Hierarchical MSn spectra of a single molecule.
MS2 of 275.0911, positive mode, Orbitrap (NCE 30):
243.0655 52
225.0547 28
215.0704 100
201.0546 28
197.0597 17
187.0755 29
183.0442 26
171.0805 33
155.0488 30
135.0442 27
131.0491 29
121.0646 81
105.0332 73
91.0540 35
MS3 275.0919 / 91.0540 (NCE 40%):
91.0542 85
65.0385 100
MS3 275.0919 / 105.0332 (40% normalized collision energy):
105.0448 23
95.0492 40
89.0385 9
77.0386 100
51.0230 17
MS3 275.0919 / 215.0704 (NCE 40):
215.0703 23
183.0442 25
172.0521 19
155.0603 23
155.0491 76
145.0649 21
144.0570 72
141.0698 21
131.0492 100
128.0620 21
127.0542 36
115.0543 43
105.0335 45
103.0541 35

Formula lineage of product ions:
C15H15O5+, minus C8H8O5 gives C7H7+
C15H15O5+, minus C8H10O4 gives C7H5O+
C15H15O5+, minus C2H4O2 gives C13H11O3+
1. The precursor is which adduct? [M+H]+
2. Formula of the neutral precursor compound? C15H14O5
3. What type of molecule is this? Dihydrofurans / Furanones
4. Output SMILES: O1C(=O)C=C(OC)C1=C(OC)C1OC1c1ccccc1
